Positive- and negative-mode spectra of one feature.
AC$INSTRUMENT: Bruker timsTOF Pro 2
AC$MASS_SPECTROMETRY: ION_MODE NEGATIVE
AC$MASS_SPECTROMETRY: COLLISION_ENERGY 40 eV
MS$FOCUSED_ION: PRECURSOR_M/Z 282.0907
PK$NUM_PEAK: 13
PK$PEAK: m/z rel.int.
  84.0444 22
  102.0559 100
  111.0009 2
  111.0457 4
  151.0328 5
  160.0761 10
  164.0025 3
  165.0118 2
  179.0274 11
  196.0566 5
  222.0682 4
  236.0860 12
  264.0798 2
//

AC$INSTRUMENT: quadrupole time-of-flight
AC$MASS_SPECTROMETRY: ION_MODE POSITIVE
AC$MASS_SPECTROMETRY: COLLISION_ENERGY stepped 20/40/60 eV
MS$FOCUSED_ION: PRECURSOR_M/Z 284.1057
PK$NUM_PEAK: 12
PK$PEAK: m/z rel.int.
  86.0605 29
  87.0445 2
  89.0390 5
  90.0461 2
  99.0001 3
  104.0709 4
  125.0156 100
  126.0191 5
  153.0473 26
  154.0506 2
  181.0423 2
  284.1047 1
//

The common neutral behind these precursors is 283.0980 from 282.0907 as [M-H]-; 283.0984 from 284.1057 as [M+H]+.
Formula	C14H18ClNO3
Fragments	from the [M+H]+ precursor, 153.0473 C9H10Cl+; 125.0156 C7H6Cl+; 104.0709 C4H10NO2+; 89.0390 C7H5+; 86.0605 C4H8NO+
Smiles	c1(Cl)cccc(CC(C)C(=O)NCCCC(=O)O)c1
